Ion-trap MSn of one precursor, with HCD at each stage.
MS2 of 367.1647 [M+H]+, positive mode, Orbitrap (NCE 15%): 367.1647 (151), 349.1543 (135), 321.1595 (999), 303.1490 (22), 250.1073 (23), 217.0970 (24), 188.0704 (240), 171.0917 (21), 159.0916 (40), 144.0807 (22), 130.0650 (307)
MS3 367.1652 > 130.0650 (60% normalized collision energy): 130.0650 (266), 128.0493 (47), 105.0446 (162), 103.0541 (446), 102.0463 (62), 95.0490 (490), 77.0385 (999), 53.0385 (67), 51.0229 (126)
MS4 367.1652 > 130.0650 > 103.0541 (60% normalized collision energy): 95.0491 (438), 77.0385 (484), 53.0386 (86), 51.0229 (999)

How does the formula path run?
C21H23N2O4+ -(C12H15NO4)-> C9H8N+ -(CHN)-> C8H7+
Top-ranked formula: C21H22N2O4
Which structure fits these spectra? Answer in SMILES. C(Cc1c[nH]c2ccccc12)(NC(=O)COc1cc(C)ccc1C)C(=O)O
Name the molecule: 2-[2-(2,5-dimethylphenoxy)acetamido]-3-(1H-indol-3-yl)propanoicacid
